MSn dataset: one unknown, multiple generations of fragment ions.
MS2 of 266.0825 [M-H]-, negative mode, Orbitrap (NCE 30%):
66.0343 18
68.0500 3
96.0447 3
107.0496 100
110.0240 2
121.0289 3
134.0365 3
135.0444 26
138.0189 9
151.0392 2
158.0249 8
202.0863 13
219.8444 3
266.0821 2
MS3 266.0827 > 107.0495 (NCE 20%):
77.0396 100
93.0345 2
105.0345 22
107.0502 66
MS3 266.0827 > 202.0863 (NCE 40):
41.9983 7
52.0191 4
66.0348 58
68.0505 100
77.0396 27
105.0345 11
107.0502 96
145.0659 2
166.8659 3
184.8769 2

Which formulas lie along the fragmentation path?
C13H13FNO4- -(C6H6FNO3)-> C7H7O-
C13H13FNO4- -(CHFO2)-> C12H12NO2-
formula: C13H14FNO4
smiles: O=C(O)C1CC(F)CN1C(=O)OCc1ccccc1
